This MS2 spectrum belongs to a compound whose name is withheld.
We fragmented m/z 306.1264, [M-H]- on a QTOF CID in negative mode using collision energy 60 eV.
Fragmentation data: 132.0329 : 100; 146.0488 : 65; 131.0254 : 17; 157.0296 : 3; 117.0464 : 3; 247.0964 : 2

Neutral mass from [M-H]-: 306.1264 + 1.0073 = 307.1337 Da.
Accurate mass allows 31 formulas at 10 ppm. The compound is C18H17N3O2 (+5.2 ppm, 12 rings plus double bonds).
Product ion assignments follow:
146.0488 C8H6N2O-, loss of C10H10NO
132.0329 C7H4N2O-, loss of C11H12NO
131.0254 C7H3N2O-, loss of C11H13NO
117.0464 C7H5N2-, loss of C11H11NO2
Bond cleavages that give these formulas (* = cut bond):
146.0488 *c1ccc2[nH]c(=O)n(C)c2c1
132.0329 *c1ccc2[nH]c(=O)n(*)c2c1
131.0254 *c1ccc2[nH]c(=O)n(*)c2c1
Annotation: Cn1c(=O)[nH]c2ccc(C(=O)NCC3Cc4ccccc43)cc21, C18H17N3O2
